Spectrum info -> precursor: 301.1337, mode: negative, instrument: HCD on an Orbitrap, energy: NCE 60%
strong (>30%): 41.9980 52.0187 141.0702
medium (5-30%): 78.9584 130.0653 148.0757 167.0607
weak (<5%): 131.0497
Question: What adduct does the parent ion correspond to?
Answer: [M-H]-
Question: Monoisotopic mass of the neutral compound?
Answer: 302.1419
Question: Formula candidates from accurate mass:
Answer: C10H24FN2O5P (+1.0 ppm), C15H18F4N2 (+1.2 ppm), C20H18N2O (-3.1 ppm); 17 CHNOPSFCl formulas within 5 ppm
Question: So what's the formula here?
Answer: C20H18N2O
Question: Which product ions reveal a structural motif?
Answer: 41.9980 = cyanate
Question: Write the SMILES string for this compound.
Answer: O=C(CCc1ccccc1)NN=Cc1cccc2ccccc12
